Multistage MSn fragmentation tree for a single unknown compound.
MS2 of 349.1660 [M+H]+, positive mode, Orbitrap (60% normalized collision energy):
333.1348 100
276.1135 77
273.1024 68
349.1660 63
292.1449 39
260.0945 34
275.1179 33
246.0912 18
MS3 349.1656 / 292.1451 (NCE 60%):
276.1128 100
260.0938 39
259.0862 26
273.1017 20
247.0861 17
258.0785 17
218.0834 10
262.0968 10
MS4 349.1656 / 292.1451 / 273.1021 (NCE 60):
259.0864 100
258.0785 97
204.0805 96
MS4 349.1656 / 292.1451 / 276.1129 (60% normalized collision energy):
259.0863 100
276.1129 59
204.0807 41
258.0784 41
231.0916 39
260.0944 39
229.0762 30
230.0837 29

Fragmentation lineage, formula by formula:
C20H21N4O2+, minus C2H3NO gives C18H18N3O+, minus H5N gives C18H13N2O+
C20H21N4O2+, minus C2H3NO gives C18H18N3O+, minus CH4 gives C17H14N3O+
Give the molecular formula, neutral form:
C20H20N4O2
What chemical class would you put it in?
Bipyridines and oligopyridines
Candidate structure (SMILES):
CCc1c(-c2ccc(C(=O)NC)nc2)cnc(N)c1-c1ccc(O)cc1
